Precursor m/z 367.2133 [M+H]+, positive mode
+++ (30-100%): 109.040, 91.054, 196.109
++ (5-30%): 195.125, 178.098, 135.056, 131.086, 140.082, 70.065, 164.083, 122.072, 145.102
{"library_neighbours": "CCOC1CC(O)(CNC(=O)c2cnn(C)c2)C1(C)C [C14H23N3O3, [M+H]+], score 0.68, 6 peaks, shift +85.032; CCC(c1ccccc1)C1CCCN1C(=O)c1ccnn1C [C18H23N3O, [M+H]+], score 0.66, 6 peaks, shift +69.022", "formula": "C21H26N4O2", "fragments": "195.125 C9H15N4O+; 178.098 C9H12N3O+; 140.082 C6H10N3O+; 135.056 C7H7N2O+; 131.086 C10H11+; 109.040 C5H5N2O+; 91.054 C7H7+; 70.065 C4H8N+", "groups": "amide, benzene ring, pyrazole", "smiles": "n1[nH]c(C(=O)N(C)C2CN(C(=O)CC3CC3Cc3ccccc3)C2)cc1C", "name": "rac-N-(1-{2-[(1R,2R)-2-benzylcyclopropyl]acetyl}azetidin-3-yl)-N,3-dimethyl-1H-pyrazole-5-carboxamide", "instrument": "Bruker timsTOF Pro 2", "collision_energy": "40 eV", "ccs": "186.4"}
